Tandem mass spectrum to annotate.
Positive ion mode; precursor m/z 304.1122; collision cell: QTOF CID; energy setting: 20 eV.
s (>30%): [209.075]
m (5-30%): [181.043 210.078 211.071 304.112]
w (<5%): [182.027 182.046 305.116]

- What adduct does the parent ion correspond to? [M+H]+
- Give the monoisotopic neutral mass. 303.1041
- The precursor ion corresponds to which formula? C15H18N3O2S+
- What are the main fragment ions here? 209.075 C10H13N2OS+, 182.027 C8H8NO2S+, 181.043 C8H9N2OS+
- Give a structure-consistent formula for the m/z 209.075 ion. C10H13N2OS+
- Proposed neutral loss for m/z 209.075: C5H5NO
- Chemical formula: C15H17N3O2S
- how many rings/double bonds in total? 9
- Functional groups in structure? amide, pyridine, thiazole
- Resolved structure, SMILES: CCN(C(=O)c1csc(C2CCCO2)n1)c1ccncc1
